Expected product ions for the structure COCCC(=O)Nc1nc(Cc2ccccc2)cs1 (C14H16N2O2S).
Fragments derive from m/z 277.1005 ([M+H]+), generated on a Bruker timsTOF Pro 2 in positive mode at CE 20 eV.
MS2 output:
30-100%: [191.064 277.101]
5-30%: [193.061 203.064 245.075]
0-5%: [113.017 217.044]
Collision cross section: 162.2
